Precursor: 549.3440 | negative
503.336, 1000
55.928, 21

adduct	[M+HCOO]-
formula	C30H48O6
fragments	503.336 C30H47O6-
neutral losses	CH2O2 (formic acid from the adduct) to 503.336
class	Lipids and lipid-like molecules > Prenol lipids > Triterpenoids
np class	Terpenoids > Triterpenoids > Oleanane triterpenoids
smiles	CC1(C)CCC2(C(=O)O)CCC3(C)C(=CCC4C5(C)CC(O)C(O)C(C)(CO)C5CCC43C)C2C1O
name	arjungenin
reported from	Vochysia divergens, Terminalia engleri, among others
instrument	Orbitrap ID-X
collision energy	NCE 20%
